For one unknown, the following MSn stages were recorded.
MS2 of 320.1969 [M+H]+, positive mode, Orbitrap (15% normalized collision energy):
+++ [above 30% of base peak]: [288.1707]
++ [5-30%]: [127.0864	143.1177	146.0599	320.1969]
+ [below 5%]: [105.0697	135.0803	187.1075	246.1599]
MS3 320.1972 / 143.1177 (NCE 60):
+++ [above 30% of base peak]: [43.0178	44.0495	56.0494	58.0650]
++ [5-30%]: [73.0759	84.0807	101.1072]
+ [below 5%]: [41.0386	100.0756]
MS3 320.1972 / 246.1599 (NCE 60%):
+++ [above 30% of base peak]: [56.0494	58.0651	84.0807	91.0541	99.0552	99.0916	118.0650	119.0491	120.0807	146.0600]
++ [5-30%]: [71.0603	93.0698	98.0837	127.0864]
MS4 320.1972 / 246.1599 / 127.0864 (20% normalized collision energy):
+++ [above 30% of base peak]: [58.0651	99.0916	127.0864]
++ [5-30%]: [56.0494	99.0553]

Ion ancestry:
C17H26N3O3+, minus C10H11NO2 gives C7H15N2O+
C17H26N3O3+, minus C3H6O2 gives C14H20N3O+, minus C8H9N gives C6H11N2O+
1. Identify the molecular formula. C17H25N3O3
2. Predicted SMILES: COCc1ccccc1CNC(=O)N1CCCN(C(C)=O)CC1
